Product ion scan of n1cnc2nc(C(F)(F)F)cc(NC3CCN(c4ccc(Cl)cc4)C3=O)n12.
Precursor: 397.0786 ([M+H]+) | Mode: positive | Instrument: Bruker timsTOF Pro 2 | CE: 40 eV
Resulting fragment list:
STRONG, >30%: 140.0267 [C7H7ClN+] / 230.0653 [C8H7F3N5+] | MEDIUM, 5-30%: 194.0376 [C10H9ClNO+] / 204.0497 [C6H5F3N5+] / 397.0800 [C16H13ClF3N6O+] | WEAK, <5%: 138.0111 / 166.0426 / 184.0436 / 203.0547
